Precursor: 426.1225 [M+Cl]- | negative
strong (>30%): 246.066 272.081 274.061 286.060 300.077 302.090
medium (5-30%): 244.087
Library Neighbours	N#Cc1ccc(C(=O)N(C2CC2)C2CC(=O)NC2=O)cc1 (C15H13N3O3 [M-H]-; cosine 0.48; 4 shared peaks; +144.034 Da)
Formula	C22H21N3O4
Class	Benzodiazines
Name	Icotinib
Smiles	c1c2c(cc3ncnc(Nc4cccc(C#C)c4)c13)OCCOCCOCCO2
Instrument	Orbitrap ID-X
Collision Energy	NCE 60%
